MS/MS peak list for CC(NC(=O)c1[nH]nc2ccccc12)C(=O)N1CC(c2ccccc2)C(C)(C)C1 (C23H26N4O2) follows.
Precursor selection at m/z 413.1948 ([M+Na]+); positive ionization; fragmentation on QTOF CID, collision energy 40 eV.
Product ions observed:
TALL, above 30% of base peak:
210.0634, 413.1948
MEDIUM, 5-30%:
119.0853, 238.0572
SHORT, below 5%:
103.0525
